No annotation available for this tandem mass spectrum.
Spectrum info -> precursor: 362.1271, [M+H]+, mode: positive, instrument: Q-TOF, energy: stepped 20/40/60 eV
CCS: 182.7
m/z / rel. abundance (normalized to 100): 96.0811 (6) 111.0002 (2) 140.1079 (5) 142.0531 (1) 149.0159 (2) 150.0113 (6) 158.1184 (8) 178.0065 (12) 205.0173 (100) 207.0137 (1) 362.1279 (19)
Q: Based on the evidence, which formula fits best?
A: C18H20ClN3O3
Q: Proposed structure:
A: O=C(O)CCC1CCCN(C(=O)c2c[nH]nc2-c2cccc(Cl)c2)C1
